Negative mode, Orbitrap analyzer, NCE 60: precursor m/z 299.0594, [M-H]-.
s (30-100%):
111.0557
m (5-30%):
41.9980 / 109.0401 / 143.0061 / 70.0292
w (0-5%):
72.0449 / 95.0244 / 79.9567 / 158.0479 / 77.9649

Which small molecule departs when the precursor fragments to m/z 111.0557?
C8H6ClFO2
What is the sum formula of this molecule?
C13H14ClFN2O3
Compound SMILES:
O=C(O)CC1C(=O)NCCN1Cc1ccc(F)cc1Cl
